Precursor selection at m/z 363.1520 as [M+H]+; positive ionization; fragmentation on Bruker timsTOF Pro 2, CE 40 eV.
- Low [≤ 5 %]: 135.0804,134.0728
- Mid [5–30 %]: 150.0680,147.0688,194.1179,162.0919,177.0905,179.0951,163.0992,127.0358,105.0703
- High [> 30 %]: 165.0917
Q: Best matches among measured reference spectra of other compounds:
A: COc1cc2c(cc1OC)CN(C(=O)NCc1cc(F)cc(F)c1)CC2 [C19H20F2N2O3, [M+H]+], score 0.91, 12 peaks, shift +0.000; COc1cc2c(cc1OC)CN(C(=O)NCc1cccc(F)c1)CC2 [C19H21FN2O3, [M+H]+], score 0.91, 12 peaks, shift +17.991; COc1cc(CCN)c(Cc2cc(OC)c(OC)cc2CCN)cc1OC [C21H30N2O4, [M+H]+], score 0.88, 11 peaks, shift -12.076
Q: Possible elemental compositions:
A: C21H24ClFO2 (-0.4 ppm), C14H18N8O4 (-1.0 ppm), C19H20F2N2O3 (+1.4 ppm), C16H21F3N2O4 (-1.7 ppm); 91 CHNOPSFCl formulas within 10 ppm
Q: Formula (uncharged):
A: C19H20F2N2O3
Q: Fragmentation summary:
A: 194.1179 C11H16NO2+, 177.0905 C11H13O2+, 163.0992 C10H13NO+, 162.0919 C10H12NO+, 150.0680 C9H10O2+
Q: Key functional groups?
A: methoxy; urea; benzene ring; aryl fluoride
Q: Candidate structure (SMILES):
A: COc1cc2c(cc1OC)CN(C(=O)NCc1cc(F)ccc1F)CC2
